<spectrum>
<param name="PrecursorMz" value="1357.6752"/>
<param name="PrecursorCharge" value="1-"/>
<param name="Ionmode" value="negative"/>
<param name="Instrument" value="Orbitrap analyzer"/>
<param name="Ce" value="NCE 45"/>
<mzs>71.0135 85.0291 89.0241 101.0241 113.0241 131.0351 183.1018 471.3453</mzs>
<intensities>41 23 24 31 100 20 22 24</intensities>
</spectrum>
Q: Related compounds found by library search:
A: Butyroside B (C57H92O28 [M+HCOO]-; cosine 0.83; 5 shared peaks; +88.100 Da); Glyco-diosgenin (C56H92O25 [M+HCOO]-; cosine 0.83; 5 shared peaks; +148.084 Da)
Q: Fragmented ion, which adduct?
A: [M-H]-
Q: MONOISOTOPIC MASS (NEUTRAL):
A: 1358.6871
Q: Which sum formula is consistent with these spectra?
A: C67H106O28
Q: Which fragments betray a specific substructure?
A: 113.0241 = hexuronic-acid or hexose ring fragment
Q: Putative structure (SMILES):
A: C=CC(C)(O)CCC=C(C)C(=O)OC1CC2(C(=O)O)CCC3(C)C(=CCC4C5(C)CCC(OC6OC(COC7OCC(O)C(O)C7O)C(O)C(OC7OCC(O)C(O)C7O)C6OC6OC(CO)C(O)C(O)C6OC6OCC(O)C(O)C6O)C(C)(C)C5CCC43C)C2CC1(C)C
